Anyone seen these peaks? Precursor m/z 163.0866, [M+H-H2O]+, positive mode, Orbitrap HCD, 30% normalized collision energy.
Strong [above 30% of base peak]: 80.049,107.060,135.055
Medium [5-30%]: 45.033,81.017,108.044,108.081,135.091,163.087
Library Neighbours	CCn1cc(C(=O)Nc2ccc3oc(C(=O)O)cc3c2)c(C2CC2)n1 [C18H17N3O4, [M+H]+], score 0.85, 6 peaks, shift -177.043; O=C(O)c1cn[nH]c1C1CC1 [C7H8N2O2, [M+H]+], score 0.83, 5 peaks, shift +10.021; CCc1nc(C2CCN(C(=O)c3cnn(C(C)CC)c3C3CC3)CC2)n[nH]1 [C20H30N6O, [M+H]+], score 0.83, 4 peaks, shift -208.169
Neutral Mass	180.0899
Formula	C9H12N2O2
Fragments	135.055 C7H7N2O+, 107.060 C6H7N2+, 80.049 C5H6N+
Smiles	CCn1cc(C(=O)O)c(C2CC2)n1
Name	3-cyclopropyl-1-ethyl-1H-pyrazole-4-carboxylic acid
